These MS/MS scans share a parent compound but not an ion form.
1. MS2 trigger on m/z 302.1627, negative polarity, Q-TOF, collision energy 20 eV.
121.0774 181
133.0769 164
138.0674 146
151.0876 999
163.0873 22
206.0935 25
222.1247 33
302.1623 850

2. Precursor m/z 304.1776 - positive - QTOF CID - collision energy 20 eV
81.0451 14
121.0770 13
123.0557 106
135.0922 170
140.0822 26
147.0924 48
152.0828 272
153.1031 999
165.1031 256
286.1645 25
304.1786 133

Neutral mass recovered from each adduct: 303.1700 from 302.1627 as [M-H]-, 303.1703 from 304.1776 as [M+H]+.
formula	C15H21N5O2
fragments	from the [M-H]- precursor, 222.1247 C11H16N3O2-, 151.0876 C8H11N2O-, 138.0674 C6H8N3O-, 133.0769 C8H9N2-, 121.0774 C7H9N2-
smiles	Cc1cc(C(=O)NCC2CCCOC2c2ccn[nH]2)n(C)n1
name	1,3-dimethyl-N-{[(2R,3S)-2-(1H-pyrazol-5-yl)oxan-3-yl]methyl}-1H-pyrazole-5-carboxamide
